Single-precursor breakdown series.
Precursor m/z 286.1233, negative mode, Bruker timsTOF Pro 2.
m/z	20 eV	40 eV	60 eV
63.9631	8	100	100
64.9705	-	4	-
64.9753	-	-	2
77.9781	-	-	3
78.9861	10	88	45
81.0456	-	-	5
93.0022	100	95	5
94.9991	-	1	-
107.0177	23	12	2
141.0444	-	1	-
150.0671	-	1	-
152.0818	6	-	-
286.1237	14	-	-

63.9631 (O2S-) becomes the base peak at high energy, while 93.0022 (C2H5O2S-) holds that role at low energy.
In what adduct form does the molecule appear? [M-H]-
Major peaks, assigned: 107.0177 C3H7O2S-, 93.0022 C2H5O2S-, 78.9861 CH3O2S-, 63.9631 O2S-
Which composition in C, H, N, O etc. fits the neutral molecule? C12H21N3O3S
Canonical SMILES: CCn1nc(C)cc1C(=O)NC(C)CS(=O)(=O)CC
